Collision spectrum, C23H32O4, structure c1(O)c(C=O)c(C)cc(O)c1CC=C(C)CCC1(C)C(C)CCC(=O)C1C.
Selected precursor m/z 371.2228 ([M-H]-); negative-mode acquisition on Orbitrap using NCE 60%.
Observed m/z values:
strong (>30%): 175.0399 164.0478 [C9H8O3-] 163.0400 [C9H7O3-] 136.0530 [C8H8O2-]
medium (5-30%): 371.2205 369.2048 325.2152 205.1229 [C13H17O2-] 204.0785 [C12H12O3-] 203.0709 [C12H11O3-] 159.0815 [C11H11O-] 157.0658 [C11H9O-] 147.0452 [C9H7O2-] 137.0971 [C9H13O-] 135.0452 [C8H7O2-] 123.0451 [C7H7O2-]
